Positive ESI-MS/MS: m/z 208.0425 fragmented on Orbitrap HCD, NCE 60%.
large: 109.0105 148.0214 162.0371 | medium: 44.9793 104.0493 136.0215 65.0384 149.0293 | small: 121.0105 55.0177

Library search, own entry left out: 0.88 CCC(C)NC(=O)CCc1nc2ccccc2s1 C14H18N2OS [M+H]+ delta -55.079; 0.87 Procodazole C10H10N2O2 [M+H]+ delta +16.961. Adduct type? [M+H]+. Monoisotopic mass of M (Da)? 207.0354. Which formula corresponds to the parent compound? C10H9NO2S. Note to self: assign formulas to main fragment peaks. 162.0371 C9H8NS+, 148.0214 C8H6NS+, 136.0215 C7H6NS+. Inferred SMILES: c1cccc2sc(CCC(=O)O)nc12. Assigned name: 3-(1,3-benzothiazol-2-yl)propanoic acid.
